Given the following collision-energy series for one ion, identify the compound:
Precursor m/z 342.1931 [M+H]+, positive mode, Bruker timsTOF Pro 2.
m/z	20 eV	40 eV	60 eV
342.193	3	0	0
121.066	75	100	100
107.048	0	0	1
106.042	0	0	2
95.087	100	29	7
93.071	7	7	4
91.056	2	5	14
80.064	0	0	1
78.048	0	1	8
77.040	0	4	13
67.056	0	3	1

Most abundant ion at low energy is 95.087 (C7H11+); at high energy it is 121.066 (C8H9O+).
Q: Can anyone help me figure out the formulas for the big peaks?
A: 121.066 C8H9O+, 95.087 C7H11+, 91.056 C7H7+, 77.040 C6H5+
Q: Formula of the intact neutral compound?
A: C18H23N5O2
Q: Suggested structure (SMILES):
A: c1cc(Cn2cnc(NC(=O)NC(C3CC3)C3CC3)n2)ccc1OC
